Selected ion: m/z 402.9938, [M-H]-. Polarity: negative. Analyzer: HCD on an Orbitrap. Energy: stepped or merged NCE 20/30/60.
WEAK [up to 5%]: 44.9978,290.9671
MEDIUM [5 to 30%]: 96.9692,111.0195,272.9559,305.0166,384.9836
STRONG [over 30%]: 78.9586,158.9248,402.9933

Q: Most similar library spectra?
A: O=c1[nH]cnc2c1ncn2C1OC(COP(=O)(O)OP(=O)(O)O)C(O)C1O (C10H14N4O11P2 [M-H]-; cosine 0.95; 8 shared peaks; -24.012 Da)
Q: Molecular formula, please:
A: C9H14N2O12P2
Q: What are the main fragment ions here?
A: 158.9248 HO6P2-; 111.0195 C4H3N2O2-; 78.9586 O3P-
Q: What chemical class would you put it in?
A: Nucleosides, nucleotides, and analogues > Pyrimidine nucleotides > Pyrimidine ribonucleotides
Q: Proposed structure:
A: O=c1ccn(C2OC(COP(=O)(O)OP(=O)(O)O)C(O)C2O)c(=O)[nH]1
Q: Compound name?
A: UDP
Q: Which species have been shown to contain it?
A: Homo sapiens, Escherichia coli, Caenorhabditis elegans
